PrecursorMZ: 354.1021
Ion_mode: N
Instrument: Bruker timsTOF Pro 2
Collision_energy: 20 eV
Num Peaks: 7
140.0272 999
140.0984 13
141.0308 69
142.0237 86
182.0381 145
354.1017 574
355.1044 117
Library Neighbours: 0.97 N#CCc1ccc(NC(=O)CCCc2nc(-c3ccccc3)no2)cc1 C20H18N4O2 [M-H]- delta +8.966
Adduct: [M-H]-
Neutral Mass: 355.1088
Candidate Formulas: C19H18ClN3O2 (+1.8 ppm), C12H20F3N5S2 (-5.2 ppm), C15H22N3O3PS (-7.2 ppm); 85 CHNOPSFCl formulas within 10 ppm
Formula: C19H18ClN3O2
Precursor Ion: C19H17ClN3O2-
Fragments: 182.0381 C9H9ClNO-, 140.0272 C7H7ClN-
Groups: amide; benzene ring; aryl chloride
Smiles: Cc1cc(Cl)ccc1NC(=O)CCCc1nc(-c2ccccc2)no1
Name: N-(4-chloro-2-methylphenyl)-4-(3-phenyl-1,2,4-oxadiazol-5-yl)butanamide
